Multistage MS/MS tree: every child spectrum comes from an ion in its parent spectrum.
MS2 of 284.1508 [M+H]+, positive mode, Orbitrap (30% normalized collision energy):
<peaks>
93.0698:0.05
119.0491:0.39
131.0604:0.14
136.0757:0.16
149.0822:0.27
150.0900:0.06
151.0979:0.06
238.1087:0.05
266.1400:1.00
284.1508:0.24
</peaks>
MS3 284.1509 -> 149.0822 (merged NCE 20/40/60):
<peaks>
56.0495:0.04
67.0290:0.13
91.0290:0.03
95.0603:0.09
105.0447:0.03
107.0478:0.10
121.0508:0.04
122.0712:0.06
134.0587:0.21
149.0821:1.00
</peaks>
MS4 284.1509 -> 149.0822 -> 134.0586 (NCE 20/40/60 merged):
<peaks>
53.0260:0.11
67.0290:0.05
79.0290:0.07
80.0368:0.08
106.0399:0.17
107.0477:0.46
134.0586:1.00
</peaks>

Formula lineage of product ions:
C15H18N5O+ -(C8H9NO)-> C7H9N4+ -(CH3)-> C6H6N4+
Question: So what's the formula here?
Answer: C15H17N5O
Question: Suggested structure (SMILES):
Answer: CCc1nn(C)c2n[nH]c(NC(=O)c3ccc(C)cc3)c12
